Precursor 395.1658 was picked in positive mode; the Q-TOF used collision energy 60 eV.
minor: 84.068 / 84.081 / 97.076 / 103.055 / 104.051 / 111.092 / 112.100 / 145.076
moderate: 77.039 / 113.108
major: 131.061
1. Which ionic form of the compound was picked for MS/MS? [M+H]+
2. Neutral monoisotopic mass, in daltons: 394.1576
3. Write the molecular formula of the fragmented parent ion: C20H23N6OS+
4. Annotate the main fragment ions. 131.061 C8H7N2+, 113.108 C6H13N2+, 77.039 C6H5+
5. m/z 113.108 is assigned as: C6H13N2+
6. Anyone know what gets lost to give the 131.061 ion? C12H16N4OS
7. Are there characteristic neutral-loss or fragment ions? 77.039 = phenyl
8. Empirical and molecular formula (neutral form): C20H22N6OS
9. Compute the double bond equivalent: 13
10. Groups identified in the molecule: tertiary amine; benzene ring; piperazine; thiophene; pyrazole
11. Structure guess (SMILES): c12cc(CN3CCN(C(C)c4nc(-c5cccs5)no4)CC3)ccc1cn[nH]2
